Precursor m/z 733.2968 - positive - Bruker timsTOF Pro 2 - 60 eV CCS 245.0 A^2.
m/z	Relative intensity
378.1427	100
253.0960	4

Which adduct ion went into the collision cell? [2M+Na]+
How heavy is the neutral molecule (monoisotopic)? 355.1532
Candidate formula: C19H21N3O4
What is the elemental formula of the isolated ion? C38H42N6NaO8+
Note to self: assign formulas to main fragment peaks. 378.1427 C19H21N3NaO4+
What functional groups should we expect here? amide, lactam, alcohol, benzene ring
In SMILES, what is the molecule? O=C(C1CCCN(c2ccccc2)C1=O)N1CC(c2cc(CO)on2)C1
Compound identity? 3-{3-[5-(hydroxymethyl)-1,2-oxazol-3-yl]azetidine-1-carbonyl}-1-phenylpiperidin-2-one
